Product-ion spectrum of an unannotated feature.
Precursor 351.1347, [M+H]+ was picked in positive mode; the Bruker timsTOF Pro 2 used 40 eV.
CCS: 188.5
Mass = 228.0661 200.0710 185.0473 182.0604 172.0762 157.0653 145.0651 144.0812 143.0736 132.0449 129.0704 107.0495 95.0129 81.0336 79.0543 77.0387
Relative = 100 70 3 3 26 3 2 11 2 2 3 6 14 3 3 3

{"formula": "C20H18N2O4", "smiles": "Cc1ccc(NC(=O)c2ccc(C)c(NC(=O)c3ccco3)c2)c(O)c1"}
